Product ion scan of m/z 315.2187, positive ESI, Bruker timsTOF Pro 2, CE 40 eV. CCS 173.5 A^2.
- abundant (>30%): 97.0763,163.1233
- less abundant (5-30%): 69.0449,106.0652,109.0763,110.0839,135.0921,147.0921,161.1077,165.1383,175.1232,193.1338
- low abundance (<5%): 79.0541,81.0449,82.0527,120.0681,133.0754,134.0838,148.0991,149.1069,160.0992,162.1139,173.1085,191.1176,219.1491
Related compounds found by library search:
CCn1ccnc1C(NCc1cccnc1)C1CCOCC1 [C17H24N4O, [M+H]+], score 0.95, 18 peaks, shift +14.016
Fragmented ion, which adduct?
[M+H]+
Neutral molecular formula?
C18H26N4O
Assign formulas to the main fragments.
193.1338 C11H17N2O+; 163.1233 C10H15N2+; 97.0763 C5H9N2+
Name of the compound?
[(1-ethyl-1H-imidazol-2-yl)(oxan-4-yl)methyl][(2-methylpyridin-3-yl)methyl]amine
Molecular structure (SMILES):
n1(CC)ccnc1C(NCc1cccnc1C)C1CCOCC1
